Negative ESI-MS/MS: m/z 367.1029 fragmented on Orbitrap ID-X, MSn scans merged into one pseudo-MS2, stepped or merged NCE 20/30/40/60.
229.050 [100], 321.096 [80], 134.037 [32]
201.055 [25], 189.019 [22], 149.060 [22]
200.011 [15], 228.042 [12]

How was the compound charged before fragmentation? [M+HCOO]-. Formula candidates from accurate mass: C14H20F2O4S (-1.1 ppm), C9H21ClF2N4O2S (+1.6 ppm), C16H18O7 (-1.7 ppm), C7H20F2N6O2S2 (-3.2 ppm); 31 CHNOPSFCl formulas within 5 ppm. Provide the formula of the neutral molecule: C16H18O7. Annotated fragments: 321.096 C16H17O7-; 229.050 C13H9O4-; 201.055 C12H9O3-; 189.019 C10H5O4-; 134.037 C8H6O2-. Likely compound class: Naphthopyranones. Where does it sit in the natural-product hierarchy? Polyketides; Naphthalenes. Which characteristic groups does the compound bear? ketone, phenol, alcohol, benzene ring. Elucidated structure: CC1OC(CCO)CC2(O)C(=O)c3cccc(O)c3C(=O)C12O. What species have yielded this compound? Streptomyces hebeiensis.
